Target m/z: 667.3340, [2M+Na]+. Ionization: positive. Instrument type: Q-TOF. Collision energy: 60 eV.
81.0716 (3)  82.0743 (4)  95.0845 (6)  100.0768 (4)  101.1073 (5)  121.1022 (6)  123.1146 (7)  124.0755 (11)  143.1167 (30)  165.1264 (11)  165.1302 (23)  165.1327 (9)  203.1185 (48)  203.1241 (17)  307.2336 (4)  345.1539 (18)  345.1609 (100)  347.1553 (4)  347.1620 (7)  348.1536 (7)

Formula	C17H26N2O2S
Fragments	345.1609 C17H26N2NaO2S+, 143.1167 C7H15N2O+, 124.0755 C7H10NO+, 101.1073 C5H13N2+, 100.0768 C5H10NO+
Smiles	O=C(NC(C)c1ccc(SC(C)C)cc1)N1CCCC(O)C1
